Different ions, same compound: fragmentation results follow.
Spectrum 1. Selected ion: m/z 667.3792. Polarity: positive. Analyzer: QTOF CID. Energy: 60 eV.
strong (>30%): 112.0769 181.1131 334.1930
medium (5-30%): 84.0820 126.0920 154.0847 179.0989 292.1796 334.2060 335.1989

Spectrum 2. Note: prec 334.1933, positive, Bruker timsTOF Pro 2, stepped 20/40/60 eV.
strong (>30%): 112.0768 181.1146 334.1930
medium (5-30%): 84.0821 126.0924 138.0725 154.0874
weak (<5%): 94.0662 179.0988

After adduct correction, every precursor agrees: 333.1860 from 667.3792 as [2M+H]+, 333.1860 from 334.1933 as [M+H]+.
formula: C18H24FN3O2
fragments: from the [M+H]+ precursor, 181.1146 C10H14FN2+; 138.0725 C8H9FN+; 126.0924 C7H12NO+; 112.0768 C6H10NO+; 84.0821 C5H10N+
smiles: CC(=O)N1CCC(C(=O)N2CCN(c3ccccc3F)CC2)CC1
